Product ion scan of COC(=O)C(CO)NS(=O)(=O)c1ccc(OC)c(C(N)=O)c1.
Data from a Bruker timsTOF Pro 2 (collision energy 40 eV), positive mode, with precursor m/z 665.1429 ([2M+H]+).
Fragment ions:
Masse 102.0554 Int. 45, Masse 150.0550 Int. 10, Masse 152.0706 Int. 6, Masse 214.0169 Int. 39, Masse 215.0011 Int. 38, Masse 216.0332 Int. 88, Masse 232.0274 Int. 31, Masse 256.0280 Int. 12, Masse 315.0641 Int. 9, Masse 316.0491 Int. 71, Masse 333.0754 Int. 100
